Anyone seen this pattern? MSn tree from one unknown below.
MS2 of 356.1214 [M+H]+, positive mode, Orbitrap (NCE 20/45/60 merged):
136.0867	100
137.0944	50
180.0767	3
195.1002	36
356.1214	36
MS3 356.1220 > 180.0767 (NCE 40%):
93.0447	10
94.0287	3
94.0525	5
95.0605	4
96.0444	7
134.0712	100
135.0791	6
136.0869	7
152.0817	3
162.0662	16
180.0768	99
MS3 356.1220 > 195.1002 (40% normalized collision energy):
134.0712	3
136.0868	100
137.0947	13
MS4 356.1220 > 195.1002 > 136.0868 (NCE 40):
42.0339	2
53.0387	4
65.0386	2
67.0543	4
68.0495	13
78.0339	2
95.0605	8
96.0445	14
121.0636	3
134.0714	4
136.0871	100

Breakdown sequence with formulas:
C16H17F3N3O3+ -(C8H7F3O)-> C8H10N3O2+
C16H17F3N3O3+ -(C7H4F3O)-> C9H13N3O2+ -(C2H3O2)-> C7H10N3+
formula: C16H16F3N3O3
smiles: COC(=O)C1CCc2nnc(COc3cccc(C(F)(F)F)c3)n2C1
